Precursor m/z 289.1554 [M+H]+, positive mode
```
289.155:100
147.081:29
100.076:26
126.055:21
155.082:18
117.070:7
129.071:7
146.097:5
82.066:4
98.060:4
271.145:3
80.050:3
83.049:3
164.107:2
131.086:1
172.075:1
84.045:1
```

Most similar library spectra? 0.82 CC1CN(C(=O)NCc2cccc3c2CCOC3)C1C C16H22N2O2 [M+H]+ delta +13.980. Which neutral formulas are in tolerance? C8H22ClFN6O2 (+1.5 ppm), C16H20N2O3 (+2.5 ppm), C11H21ClN6O (+5.5 ppm), C10H21N6O2P (+6.1 ppm), C16H20F4 (-6.9 ppm); 20 CHNOPSFCl formulas within 10 ppm. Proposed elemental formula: C16H20N2O3. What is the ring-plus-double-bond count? 8. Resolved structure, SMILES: O=C(NCc1cccc2c1CCOC2)N1CC2CC2(O)C1. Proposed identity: N-[(3,4-dihydro-1H-2-benzopyran-5-yl)methyl]-1-hydroxy-3-azabicyclo[3.1.0]hexane-3-carboxamide. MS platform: Bruker timsTOF Pro 2. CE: 20 eV. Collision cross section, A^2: 170.6.
